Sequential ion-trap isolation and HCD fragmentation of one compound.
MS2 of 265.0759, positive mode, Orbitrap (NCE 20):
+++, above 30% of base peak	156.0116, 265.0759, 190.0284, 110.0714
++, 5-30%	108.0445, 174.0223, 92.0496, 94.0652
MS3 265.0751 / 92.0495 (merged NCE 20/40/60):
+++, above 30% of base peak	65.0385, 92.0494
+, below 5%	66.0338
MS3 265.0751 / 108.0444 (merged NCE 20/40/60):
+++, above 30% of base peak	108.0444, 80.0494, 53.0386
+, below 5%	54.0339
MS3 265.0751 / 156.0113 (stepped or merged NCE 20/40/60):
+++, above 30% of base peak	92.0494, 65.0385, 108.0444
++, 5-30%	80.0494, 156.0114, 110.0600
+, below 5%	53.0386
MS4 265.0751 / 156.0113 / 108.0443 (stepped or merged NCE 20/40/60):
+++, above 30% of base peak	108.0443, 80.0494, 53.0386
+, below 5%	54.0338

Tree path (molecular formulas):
C11H13N4O2S+, minus C5H7N3O2S gives C6H6N+
C11H13N4O2S+, minus C5H7N3 gives C6H6NO2S+, minus OS gives C6H6NO+
- How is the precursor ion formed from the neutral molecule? [M+H]+
- Based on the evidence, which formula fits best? C11H12N4O2S
- Classification: Benzenesulfonamides
- What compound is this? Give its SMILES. Cc1ccnc(NS(=O)(=O)c2ccc(N)cc2)n1
- Structure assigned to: sulfamerazine
